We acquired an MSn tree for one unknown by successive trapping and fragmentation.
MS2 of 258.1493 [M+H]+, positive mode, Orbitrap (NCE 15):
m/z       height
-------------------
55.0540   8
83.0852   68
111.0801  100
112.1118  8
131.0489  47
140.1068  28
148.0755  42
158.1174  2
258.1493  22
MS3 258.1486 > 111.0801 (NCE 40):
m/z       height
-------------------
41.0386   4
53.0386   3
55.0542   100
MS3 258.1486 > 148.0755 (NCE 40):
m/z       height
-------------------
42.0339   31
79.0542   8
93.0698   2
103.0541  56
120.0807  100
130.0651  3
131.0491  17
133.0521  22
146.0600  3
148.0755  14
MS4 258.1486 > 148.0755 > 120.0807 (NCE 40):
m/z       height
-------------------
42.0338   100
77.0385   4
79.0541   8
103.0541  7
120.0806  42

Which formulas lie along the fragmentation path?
C16H20NO2+ -(C9H9NO)-> C7H11O+
C16H20NO2+ -(C7H10O)-> C9H10NO+ -(CO)-> C8H10N+
{"formula": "C16H19NO2", "smiles": "CC1(C)CC(C(=O)NCc2coc3ccccc23)C1"}
